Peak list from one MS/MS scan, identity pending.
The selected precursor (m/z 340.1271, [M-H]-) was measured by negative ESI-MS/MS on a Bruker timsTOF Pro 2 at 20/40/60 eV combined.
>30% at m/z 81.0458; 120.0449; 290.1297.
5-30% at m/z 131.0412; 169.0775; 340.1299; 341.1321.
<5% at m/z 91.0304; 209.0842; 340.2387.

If [M-H]- is correct, the neutral compound is 340.1271 + 1.0073 = 341.1344 Da.
formula_candidates=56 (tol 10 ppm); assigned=C19H17F2N3O; error=+1.2 ppm; rdbe=12
Annotated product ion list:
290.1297 C18H16N3O-, loss of CF2
169.0775 C11H9N2-, loss of C8H7F2NO
131.0412 C5H5F2N2-, loss of C14H11NO
120.0449 C7H6NO-, loss of C12H10F2N2
81.0458 C4H5N2-, loss of C15H11F2NO
Bond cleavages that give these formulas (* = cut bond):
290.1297 *n1ccnc1CC(NC(=O)c1ccccc1)c1ccccc1
169.0775 *C(Cc1nccn1*)c1ccccc1
131.0412 *Cc1nccn1C(F)F
120.0449 *NC(=O)c1ccccc1
All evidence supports C19H17F2N3O with the connectivity c1(CC(NC(=O)c2ccccc2)c2ccccc2)nccn1C(F)F.
